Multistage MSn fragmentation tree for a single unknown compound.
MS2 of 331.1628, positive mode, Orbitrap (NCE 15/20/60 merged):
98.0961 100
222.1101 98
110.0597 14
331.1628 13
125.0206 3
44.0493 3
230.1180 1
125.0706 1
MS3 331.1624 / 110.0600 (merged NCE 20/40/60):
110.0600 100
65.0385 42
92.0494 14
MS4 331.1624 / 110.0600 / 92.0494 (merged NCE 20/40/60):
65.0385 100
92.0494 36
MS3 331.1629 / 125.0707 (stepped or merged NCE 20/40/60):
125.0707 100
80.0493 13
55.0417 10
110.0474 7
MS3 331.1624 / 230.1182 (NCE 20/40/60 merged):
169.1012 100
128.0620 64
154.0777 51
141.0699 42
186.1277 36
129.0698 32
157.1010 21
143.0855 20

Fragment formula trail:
C16H22F3N2O2+, minus C10H14F3NO gives C6H8NO+, minus H2O gives C6H6N+
C16H22F3N2O2+, minus C2H6F3N gives C14H16NO2+
adduct: [M+H]+
formula: C16H21F3N2O2
smiles: c1ccnc(OCC2CCN(C(=O)CCC(F)(F)F)CC2)c1C
